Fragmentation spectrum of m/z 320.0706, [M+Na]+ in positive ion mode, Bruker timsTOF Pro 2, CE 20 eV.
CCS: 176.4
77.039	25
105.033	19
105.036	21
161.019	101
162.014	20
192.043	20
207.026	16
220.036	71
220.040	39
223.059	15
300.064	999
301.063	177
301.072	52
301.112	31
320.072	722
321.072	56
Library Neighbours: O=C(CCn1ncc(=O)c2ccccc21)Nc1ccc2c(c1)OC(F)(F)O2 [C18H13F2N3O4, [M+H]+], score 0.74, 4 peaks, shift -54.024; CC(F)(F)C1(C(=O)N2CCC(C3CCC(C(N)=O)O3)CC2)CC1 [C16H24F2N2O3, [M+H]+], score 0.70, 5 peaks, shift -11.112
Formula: C14H13F2NO4
Fragments: 301.072 C14H13FNNaO4+, 300.064 C14H12FNNaO4+, 220.036 C12H7NNaO2+
Neutral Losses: FH (hydrogen fluoride) to 300.064
Groups: amide; methoxy; benzene ring; furan
Smiles: COCc1ccc(C(=O)Nc2cccc(OC(F)F)c2)o1
